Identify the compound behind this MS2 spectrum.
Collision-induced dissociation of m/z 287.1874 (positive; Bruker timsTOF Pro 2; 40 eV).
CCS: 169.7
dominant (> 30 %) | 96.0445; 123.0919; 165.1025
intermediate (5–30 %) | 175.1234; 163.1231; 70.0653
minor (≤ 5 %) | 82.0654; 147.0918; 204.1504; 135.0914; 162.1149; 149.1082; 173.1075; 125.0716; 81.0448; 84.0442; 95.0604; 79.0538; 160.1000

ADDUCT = [M+H]+
FORMULA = C16H22N4O
SMILES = Cc1cnc(CN2CCCC2c2nc3c([nH]2)CCCC3)o1
